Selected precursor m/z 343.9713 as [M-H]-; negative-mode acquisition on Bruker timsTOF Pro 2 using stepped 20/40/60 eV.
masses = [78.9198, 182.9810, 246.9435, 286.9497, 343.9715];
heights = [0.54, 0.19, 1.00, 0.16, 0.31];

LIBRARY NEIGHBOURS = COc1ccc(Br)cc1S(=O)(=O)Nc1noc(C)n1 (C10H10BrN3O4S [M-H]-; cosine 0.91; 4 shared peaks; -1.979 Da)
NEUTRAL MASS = 344.9783
FORMULA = C11H12BrN3O3S
FRAGMENTS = 246.9435 C8H8BrO2S-; 182.9810 C8H8Br-; 78.9198 Br-
DIAGNOSTIC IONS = 78.9198 = bromide
SMILES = Brc1cc(C)c(S(=O)(=O)Nc2noc(C)n2)cc1C
